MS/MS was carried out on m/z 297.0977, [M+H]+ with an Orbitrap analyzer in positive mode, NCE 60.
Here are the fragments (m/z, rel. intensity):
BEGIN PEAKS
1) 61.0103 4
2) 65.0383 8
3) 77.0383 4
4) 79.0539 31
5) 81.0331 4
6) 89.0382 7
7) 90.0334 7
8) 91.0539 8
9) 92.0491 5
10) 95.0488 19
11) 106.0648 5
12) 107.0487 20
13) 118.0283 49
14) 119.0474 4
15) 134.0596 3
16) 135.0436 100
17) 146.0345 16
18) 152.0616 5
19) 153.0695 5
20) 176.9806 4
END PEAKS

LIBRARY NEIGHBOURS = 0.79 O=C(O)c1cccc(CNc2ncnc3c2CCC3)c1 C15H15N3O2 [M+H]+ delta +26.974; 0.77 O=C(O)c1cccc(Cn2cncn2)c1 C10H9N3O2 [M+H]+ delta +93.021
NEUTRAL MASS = 296.0909
CANDIDATE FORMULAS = C11H16F3N2O2P (+0.9 ppm), C15H12N4O3 (-1.7 ppm), C10H12F4N4O2 (+2.7 ppm); 21 CHNOPSFCl formulas within 5 ppm
FORMULA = C15H12N4O3
FRAGMENTS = 135.0436 C8H7O2+; 107.0487 C7H7O+; 79.0539 C6H7+
DIAGNOSTIC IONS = 91.0539 = benzyl/tropylium; 77.0383 = phenyl
SMILES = O=C(O)c1cccc(CNC(=O)c2ccc3n[nH]nc3c2)c1
